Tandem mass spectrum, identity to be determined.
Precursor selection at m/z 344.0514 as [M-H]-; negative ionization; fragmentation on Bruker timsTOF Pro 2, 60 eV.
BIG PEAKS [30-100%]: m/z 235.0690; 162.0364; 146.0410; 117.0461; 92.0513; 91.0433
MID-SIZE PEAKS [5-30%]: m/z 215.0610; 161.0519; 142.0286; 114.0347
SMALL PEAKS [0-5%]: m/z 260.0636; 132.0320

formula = C16H12FN3O3S
smiles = NC(=O)c1ccccc1NS(=O)(=O)c1ccc(F)c2ncccc12
name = 2-(8-fluoroquinoline-5-sulfonamido)benzamide
